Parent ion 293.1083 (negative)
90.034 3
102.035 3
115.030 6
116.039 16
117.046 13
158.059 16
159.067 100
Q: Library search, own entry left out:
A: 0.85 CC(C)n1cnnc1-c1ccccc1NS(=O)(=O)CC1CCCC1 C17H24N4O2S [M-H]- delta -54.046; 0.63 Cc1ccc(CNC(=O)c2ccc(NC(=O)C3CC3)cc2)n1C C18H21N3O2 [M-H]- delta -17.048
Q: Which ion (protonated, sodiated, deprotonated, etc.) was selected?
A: [M-H]-
Q: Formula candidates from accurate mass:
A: C13H24ClO3P (+1.4 ppm), C13H18N4O2S (+1.8 ppm), C11H20FN2O4P (+3.8 ppm), C9H18N4O7 (-6.7 ppm); 32 CHNOPSFCl formulas within 10 ppm
Q: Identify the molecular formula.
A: C13H18N4O2S
Q: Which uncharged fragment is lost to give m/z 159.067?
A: C5H10O2S
Q: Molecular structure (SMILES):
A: CCS(=O)(=O)Nc1ccccc1-c1nncn1C(C)C
Q: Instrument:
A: Bruker timsTOF Pro 2
Q: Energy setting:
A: 60 eV
Q: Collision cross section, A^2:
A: 165.4
